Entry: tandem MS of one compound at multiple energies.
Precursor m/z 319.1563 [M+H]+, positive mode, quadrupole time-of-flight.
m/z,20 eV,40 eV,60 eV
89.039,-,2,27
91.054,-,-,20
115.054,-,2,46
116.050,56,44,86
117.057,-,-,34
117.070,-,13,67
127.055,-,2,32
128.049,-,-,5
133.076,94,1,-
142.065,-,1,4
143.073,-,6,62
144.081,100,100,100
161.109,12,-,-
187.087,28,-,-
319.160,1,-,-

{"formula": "C19H18N4O", "smiles": "C(CNC(=O)NCc1ccc(C#N)cc1)c1cccc2[nH]ccc12"}
